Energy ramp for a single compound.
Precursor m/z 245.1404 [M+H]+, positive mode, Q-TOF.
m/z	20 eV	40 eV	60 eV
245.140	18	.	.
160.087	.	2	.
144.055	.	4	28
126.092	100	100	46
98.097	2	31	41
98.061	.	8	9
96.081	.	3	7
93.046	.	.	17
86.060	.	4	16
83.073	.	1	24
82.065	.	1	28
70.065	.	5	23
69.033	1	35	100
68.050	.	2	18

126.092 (C7H12NO+) rules the low-energy spectrum, and 69.033 (C4H5O+) rules the high-energy one.
1. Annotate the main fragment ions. 144.055 C8H6N3+; 126.092 C7H12NO+; 98.097 C6H12N+; 93.046 C5H5N2+; 86.060 C4H8NO+; 83.073 C5H9N+; 82.065 C5H8N+; 70.065 C4H8N+
2. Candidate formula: C13H16N4O
3. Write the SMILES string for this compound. CC(CN1CCCC1=O)Nc1ccc(C#N)nc1
4. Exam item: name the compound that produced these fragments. 5-{[1-(2-oxopyrrolidin-1-yl)propan-2-yl]amino}pyridine-2-carbonitrile
